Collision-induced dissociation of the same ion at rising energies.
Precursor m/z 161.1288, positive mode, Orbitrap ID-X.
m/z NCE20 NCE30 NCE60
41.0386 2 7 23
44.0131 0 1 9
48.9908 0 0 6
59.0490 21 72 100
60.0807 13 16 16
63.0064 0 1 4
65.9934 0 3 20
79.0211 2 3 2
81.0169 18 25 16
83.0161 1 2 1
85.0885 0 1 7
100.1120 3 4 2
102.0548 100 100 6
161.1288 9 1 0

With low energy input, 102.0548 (C4H8NO2+) is the prominent product ion; with high energy input, 59.0490 (C3H7O+) is.
Q: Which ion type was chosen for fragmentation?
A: [M]+
Q: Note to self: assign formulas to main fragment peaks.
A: 102.0548 C4H8NO2+, 60.0807 C3H10N+, 59.0490 C3H7O+, 41.0386 C3H5+
Q: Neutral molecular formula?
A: C7H17N2O2+
Q: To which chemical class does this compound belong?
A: Organic nitrogen compounds > Organonitrogen compounds > Quaternary ammonium salts
Q: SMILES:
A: CC(C[N+](C)(C)C)OC(N)=O
Q: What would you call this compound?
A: bethanechol
